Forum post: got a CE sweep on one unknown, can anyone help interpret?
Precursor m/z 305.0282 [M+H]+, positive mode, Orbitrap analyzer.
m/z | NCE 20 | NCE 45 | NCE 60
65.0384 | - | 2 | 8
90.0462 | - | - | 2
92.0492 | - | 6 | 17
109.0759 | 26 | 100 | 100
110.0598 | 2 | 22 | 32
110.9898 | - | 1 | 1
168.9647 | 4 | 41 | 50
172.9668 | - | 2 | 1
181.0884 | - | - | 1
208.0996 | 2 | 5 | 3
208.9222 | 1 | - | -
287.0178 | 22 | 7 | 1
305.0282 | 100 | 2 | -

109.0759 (C6H9N2+) becomes the base peak at high energy, while 305.0282 (C14H14BrN2O+) holds that role at low energy.
Question: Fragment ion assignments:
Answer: 287.0178 C14H12BrN2+; 168.9647 C7H6Br+; 109.0759 C6H9N2+; 92.0492 C6H6N+
Question: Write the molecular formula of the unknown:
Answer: C14H13BrN2O
Question: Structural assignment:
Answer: Cc1cccc(NC(=O)Cc2ccc(Br)cc2)n1
Question: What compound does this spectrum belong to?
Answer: 2-(4-bromophenyl)-N-(6-methylpyridin-2-yl)acetamide
